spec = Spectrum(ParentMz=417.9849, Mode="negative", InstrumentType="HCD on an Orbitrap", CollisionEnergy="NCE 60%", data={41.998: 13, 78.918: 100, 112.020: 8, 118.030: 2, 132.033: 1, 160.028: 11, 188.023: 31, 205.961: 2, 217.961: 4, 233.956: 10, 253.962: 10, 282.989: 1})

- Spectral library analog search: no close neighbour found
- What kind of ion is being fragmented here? [M-H]-
- Which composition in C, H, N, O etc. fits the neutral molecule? C17H11BrFN3O4
- Determine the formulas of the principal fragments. 253.962 C10H6BrFNO-, 233.956 C10H5BrNO-, 188.023 C9H4N2O3-, 160.028 C8H4N2O2-, 78.918 Br-, 41.998 CNO-
- Which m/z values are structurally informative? 78.918 = bromide, 41.998 = cyanate
- Can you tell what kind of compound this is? Halobenzenes
- Compound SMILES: C1(=O)NC(=O)CC12C(=O)N(Cc1ccc(Br)cc1F)C(=O)c1cccn12
- Putative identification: Ranirestat
